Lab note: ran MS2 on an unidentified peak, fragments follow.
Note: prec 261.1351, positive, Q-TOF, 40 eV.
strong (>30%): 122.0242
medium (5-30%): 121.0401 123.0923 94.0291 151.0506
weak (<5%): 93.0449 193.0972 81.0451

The [M+H]+ assignment implies a neutral mass of 261.1351 - 1.0073 = 260.1278 Da.
Of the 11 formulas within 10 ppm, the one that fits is C13H16N4O2 (+1.9 ppm, RDBE 8).
How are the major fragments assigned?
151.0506 C7H7N2O2+, loss of C6H10N2
123.0923 C7H11N2+, loss of C6H6N2O2
122.0242 C6H4NO2+, loss of C7H13N3
121.0401 C6H5N2O+, loss of C7H12N2O
94.0291 C5H4NO+, loss of C8H13N3O
Substructure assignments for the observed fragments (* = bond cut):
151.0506 *CNC(=O)c1cccnc1O
123.0923 *CC(C)Cn1cccn1
122.0242 *C(=O)c1cccnc1O
121.0401 *NC(=O)c1cccnc1*
Compound: CC(CNC(=O)c1cccnc1O)Cn1cccn1; Formula: C13H16N4O2
